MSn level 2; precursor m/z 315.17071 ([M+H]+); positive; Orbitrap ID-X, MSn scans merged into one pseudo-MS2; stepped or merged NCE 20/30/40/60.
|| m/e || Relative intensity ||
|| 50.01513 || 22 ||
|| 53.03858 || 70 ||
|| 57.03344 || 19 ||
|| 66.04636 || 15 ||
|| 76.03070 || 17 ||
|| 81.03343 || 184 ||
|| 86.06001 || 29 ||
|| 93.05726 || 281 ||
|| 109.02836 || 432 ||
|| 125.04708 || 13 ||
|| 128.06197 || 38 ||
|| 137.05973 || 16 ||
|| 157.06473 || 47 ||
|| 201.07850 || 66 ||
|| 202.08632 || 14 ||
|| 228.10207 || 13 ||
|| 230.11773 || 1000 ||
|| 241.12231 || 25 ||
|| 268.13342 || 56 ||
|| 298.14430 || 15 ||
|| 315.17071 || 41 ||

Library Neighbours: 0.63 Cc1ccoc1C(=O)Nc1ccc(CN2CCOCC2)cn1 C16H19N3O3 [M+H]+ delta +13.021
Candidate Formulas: C18H22N2O3 (+1.2 ppm), C14H26F3O2P (+3.8 ppm), C17H27ClO3 (-4.6 ppm); 19 CHNOPSFCl formulas within 5 ppm
Formula: C18H22N2O3
Smiles: CCOc1ccc(Oc2ccc(NC(=O)C(C)CN)cc2)cc1
